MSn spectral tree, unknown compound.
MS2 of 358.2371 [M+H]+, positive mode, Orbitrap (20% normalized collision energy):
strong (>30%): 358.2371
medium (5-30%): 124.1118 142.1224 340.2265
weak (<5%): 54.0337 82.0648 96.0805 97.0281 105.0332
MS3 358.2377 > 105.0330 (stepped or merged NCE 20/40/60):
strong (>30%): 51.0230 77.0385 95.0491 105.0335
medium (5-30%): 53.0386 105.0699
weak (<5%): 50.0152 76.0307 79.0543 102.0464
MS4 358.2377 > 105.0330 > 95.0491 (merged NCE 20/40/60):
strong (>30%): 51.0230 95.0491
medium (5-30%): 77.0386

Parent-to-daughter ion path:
C22H32NO3+ -(C15H27NO2)-> C7H5O+
FORMULA: C22H31NO3
CLASS: Benzenoids / Benzene and substituted derivatives
SMILES: CCN(CC)CC#CCOC(=O)C(O)(c1ccccc1)C1CCCCC1
NAME: oxybutynin
